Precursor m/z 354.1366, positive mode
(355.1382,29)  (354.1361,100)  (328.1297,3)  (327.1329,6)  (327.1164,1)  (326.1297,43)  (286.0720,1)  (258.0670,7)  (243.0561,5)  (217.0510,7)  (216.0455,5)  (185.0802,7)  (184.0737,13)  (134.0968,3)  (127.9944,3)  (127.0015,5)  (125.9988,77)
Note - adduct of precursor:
[M+Na]+
Formula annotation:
C16H21N5OS
Translate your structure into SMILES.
CNC(=O)C(Cc1ccccc1)Sc1nnnn1C1CCCC1
Instrument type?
Bruker timsTOF Pro 2
CE:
stepped 20/40/60 eV
CCS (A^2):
185.0
